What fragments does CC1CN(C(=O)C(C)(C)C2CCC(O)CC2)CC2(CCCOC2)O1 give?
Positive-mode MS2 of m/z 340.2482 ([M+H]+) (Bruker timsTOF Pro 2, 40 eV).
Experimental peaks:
ProductMz  Abundance  Ion
123.1172  100  C9H15+
81.0705  44  C6H9+
97.0654  36  C6H9O+
322.2383  16  C19H32NO3+
67.0548  13  C5H7+
79.0547  6  C6H7+
154.1231  5  C9H16NO+
95.0861  4  C7H11+
